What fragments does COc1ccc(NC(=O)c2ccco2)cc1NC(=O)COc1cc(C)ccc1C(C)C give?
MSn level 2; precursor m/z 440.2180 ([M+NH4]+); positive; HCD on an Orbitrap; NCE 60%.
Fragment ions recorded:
- tall, >30%: 135.080 / 177.066
- medium, 5-30%: 95.013 / 105.070 / 121.065 / 163.112 / 217.098 / 230.069
